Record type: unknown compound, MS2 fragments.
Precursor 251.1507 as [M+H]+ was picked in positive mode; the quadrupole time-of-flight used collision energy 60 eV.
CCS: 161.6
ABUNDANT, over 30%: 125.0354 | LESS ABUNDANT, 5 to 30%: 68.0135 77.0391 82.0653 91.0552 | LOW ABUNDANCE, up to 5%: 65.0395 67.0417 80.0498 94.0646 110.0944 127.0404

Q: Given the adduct [M+H]+, what is the neutral mass? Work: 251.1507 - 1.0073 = 250.1434 Da.
7 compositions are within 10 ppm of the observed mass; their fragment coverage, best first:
C12H18N4O2 +1.8 ppm, 97%
C9H19FN4O3 -2.8 ppm, 68%
C7H19ClN8 +5.2 ppm, 59%
C10H23N2O3P -4.8 ppm, 6%
Selected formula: C12H18N4O2 (error +1.8 ppm, RDBE 6).
Taking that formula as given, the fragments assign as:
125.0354 C5H5N2O2+, loss of C7H14N2
91.0552 C7H7+, loss of C5H12N4O2
82.0653 C5H8N+, loss of C7H11N3O2
77.0391 C6H5+, loss of C6H14N4O2
68.0135 C3H2NO+, loss of C9H17N3O
Matched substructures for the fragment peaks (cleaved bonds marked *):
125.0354 *C(=O)c1cc(O)n(C)n1
91.0552 *C1CC(*)C12CCC2
82.0653 *C(N)C1(*)CCC1
Assigned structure Cn1nc(C(=O)NC2CC(N)C23CCC3)cc1O; molecular formula C12H18N4O2.
